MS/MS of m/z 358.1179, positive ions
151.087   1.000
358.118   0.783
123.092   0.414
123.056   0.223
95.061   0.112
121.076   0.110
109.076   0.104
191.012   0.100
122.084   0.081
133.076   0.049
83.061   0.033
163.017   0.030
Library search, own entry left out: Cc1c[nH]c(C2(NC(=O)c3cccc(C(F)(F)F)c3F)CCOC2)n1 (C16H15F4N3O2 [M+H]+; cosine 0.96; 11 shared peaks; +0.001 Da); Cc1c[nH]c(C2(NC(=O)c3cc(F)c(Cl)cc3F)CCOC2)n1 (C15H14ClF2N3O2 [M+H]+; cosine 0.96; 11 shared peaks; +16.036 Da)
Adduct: [M+H]+
Neutral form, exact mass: 357.1100
From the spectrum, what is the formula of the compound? C16H15F4N3O2
Note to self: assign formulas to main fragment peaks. 151.087 C8H11N2O+; 123.092 C7H11N2+; 123.056 C6H7N2O+; 121.076 C7H9N2+; 95.061 C5H7N2+
Precursor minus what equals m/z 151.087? C8H5F4NO
Structural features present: amide; benzene ring; imidazole; trifluoromethyl; aryl fluoride
In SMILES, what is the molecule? c1[nH]c(C2(NC(=O)c3cc(C(F)(F)F)ccc3F)CCOC2)nc1C
Which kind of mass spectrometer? Bruker timsTOF Pro 2
Which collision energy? stepped 20/40/60 eV
Collision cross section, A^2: 180.2
